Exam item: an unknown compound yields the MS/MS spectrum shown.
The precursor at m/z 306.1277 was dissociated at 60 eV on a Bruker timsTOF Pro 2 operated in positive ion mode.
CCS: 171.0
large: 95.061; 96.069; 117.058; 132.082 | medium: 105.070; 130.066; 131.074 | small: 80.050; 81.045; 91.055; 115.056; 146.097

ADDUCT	[M+H]+
FORMULA	C15H19N3O2S
SMILES	Cc1c(S(=O)(=O)N2c3ccccc3CC2(C)C)cnn1C
NAME	1-[(1,5-dimethyl-1H-pyrazol-4-yl)sulfonyl]-2,2-dimethyl-2,3-dihydro-1H-indole
